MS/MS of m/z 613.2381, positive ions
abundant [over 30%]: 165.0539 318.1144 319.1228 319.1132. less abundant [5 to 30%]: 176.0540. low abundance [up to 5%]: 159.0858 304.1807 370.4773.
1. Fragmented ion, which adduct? [2M+Na]+
2. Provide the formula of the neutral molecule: C15H21NO3S
3. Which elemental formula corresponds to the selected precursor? C30H42N2NaO6S2+
4. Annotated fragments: 318.1144 C15H21NNaO3S+, 165.0539 C9H9O3+
5. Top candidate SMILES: c1cc(C2CCCN2C(=O)CC(C)(C)CC(=O)O)cs1
6. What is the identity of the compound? 3,3-dimethyl-5-oxo-5-[2-(thiophen-3-yl)pyrrolidin-1-yl]pentanoic acid
7. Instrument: Bruker timsTOF Pro 2
8. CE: 60 eV
9. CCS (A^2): 242.3
